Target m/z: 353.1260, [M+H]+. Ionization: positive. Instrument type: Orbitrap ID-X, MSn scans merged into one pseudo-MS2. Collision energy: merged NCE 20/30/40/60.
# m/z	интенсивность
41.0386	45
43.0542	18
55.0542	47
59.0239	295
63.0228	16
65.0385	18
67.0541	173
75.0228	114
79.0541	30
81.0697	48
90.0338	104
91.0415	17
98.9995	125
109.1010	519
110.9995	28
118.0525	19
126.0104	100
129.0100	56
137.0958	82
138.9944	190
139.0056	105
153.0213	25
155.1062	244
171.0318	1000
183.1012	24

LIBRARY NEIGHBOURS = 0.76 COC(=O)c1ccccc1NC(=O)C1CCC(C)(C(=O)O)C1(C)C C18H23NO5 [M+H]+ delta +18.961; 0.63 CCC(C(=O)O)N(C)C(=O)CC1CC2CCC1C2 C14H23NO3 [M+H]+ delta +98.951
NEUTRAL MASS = 352.1190
FORMULA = C17H21ClN2O4
PRECURSOR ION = C17H22ClN2O4+
FRAGMENTS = 171.0318 C7H8ClN2O+, 155.1062 C9H15O2+, 138.9944 C7H4ClO+, 109.1010 C8H13+, 59.0239 CH3N2O+
SMILES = CC1(C(=O)O)CCC(C(=O)NNC(=O)c2ccccc2Cl)C1(C)C
